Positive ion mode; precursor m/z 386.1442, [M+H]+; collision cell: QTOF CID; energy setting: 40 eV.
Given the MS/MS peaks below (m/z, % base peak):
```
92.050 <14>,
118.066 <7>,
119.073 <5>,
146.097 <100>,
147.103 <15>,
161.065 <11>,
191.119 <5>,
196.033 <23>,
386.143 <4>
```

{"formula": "C21H21ClFN3O", "smiles": "O=C(NCCc1c[nH]c2cc(F)c(Cl)cc12)C1(c2cccnc2)CCCC1"}
